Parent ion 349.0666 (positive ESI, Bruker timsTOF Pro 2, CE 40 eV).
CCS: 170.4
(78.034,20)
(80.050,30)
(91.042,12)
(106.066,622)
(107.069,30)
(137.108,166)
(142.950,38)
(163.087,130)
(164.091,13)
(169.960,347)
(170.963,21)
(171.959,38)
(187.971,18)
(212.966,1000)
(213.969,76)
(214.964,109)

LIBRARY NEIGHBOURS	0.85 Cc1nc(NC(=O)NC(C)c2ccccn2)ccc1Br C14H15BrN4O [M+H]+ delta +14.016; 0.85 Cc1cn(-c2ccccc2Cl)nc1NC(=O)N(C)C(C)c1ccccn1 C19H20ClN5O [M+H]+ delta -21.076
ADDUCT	[M+H]+
NEUTRAL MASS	348.0586
FORMULA	C15H17BrN4O
PRECURSOR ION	C15H18BrN4O+
SMILES	Cc1nc(NC(=O)N(C)C(C)c2ccccn2)ccc1Br
NAME	3-(5-bromo-6-methylpyridin-2-yl)-1-methyl-1-[1-(pyridin-2-yl)ethyl]urea
